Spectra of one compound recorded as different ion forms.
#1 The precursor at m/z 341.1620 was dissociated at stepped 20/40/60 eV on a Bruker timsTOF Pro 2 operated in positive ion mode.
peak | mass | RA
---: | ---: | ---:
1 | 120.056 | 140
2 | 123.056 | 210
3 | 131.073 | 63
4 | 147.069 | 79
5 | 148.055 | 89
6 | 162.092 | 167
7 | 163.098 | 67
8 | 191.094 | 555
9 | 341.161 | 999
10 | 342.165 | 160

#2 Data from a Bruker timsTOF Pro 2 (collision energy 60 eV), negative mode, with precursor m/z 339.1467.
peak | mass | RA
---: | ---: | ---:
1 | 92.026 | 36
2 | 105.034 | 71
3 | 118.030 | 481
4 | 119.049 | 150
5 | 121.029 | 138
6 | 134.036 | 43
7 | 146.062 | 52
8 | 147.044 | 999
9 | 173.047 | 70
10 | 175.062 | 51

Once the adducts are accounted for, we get 340.1547 from 341.1620 as [M+H]+, 340.1540 from 339.1467 as [M-H]-.
So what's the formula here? C18H20N4O3. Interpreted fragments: from the [M-H]- precursor, 173.047 C8H5N4O-; 147.044 C9H7O2-; 121.029 C7H5O2-; 119.049 C8H7O-; 105.034 C7H5O-. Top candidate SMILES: c1c(OC)cccc1C1CN(Cc2cc(=O)n3nccc3[nH]2)CCO1.
